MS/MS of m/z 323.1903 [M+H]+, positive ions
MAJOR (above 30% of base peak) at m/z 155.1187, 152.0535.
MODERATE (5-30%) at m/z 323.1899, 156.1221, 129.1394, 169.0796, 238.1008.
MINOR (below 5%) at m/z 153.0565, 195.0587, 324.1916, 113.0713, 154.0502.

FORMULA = C16H26N4OS
RDBE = 6
GROUPS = tertiary amine; urea; thiazole
SMILES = CCN(CCNC(=O)NC(c1ncc(C)s1)C1CC1)C1CC1
INSTRUMENT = Bruker timsTOF Pro 2
COLLISION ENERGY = 20 eV
CCS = 178.8
